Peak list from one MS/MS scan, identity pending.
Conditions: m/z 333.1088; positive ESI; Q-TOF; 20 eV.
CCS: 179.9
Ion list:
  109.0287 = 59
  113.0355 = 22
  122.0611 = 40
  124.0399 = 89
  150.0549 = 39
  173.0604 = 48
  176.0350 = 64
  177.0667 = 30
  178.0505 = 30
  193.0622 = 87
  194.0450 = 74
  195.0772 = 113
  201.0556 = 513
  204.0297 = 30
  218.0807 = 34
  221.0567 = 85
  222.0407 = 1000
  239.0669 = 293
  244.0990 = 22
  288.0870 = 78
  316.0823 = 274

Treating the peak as [M+H]+ leaves a neutral of 333.1088 - 1.0073 = 332.1015 Da.
79 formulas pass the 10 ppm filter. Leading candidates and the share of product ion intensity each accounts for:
C8H18ClFN6O5 +1.2 ppm, 93%
C16H16N2O6 +2.1 ppm, 100%
C14H18F2N2O3S +2.7 ppm, 82%
C11H17ClN6O4 +4.6 ppm, 92%
C10H17N6O5P +5.2 ppm, 99%
Looks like C16H16N2O6 is the answer: fragments fit, +2.1 ppm, RDBE 10.
Working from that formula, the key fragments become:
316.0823 C16H14NO6+, loss of ammonia (H3N)
288.0870 C15H14NO5+, loss of formamide (or NH3 + CO) (CH3NO)
239.0669 C10H11N2O5+, loss of C6H6O
222.0407 C10H8NO5+, loss of C6H9NO
221.0567 C10H9N2O4+, loss of C6H8O2
201.0556 C12H9O3+, loss of C4H8N2O3
195.0772 C9H11N2O3+, loss of C7H6O3
193.0622 C9H9N2O3+, loss of C7H8O3
124.0399 C6H6NO2+, loss of C10H11NO4
For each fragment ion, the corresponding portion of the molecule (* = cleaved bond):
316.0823 *C(=O)CC(NC(=O)c1ccc(COc2ccccc2)o1)C(=O)O
288.0870 *CC(NC(=O)c1ccc(COc2ccccc2)o1)C(=O)O
239.0669 *Cc1ccc(C(=O)NC(CC(N)=O)C(=O)O)o1
222.0407 *Cc1ccc(C(=O)NC(CC(*)=O)C(=O)O)o1
The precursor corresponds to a C16H16N2O6 species with structure O(Cc1ccc(C(=O)NC(CC(N)=O)C(=O)O)o1)c1ccccc1.
